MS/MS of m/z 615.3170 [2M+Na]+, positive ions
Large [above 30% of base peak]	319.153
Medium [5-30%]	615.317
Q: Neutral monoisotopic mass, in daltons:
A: 296.1637
Q: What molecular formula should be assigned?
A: C17H20N4O
Q: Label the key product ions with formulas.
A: 319.153 C17H20N4NaO+
Q: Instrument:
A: Bruker timsTOF Pro 2
Q: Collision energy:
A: 20 eV
Q: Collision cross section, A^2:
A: 255.5
